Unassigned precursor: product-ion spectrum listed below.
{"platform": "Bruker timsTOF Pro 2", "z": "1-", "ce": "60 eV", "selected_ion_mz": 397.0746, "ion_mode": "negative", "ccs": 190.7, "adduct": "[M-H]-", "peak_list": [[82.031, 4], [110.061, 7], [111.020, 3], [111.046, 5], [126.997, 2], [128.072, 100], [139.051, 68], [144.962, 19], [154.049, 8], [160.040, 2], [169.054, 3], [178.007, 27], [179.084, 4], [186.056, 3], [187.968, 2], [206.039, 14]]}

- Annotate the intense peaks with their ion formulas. 206.039 C11H9ClNO-, 178.007 C9H5ClNO-, 154.049 C7H8NO3-, 144.962 C6H3Cl2-, 139.051 C6H7N2O2-, 128.072 C6H10NO2-, 111.046 C6H7O2-, 110.061 C6H8NO-
- Neutral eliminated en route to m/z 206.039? C7H10ClNO3
- Predicted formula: C18H20Cl2N2O4
- Calculate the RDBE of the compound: 9
- Which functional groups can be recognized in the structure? carboxylic acid, amide, benzene ring, pyrrolidine, aryl chloride
- Suggested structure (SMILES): Clc1cc(Cl)cc(C(=O)N2CCCC2C(=O)NC2CCC(C(=O)O)C2)c1
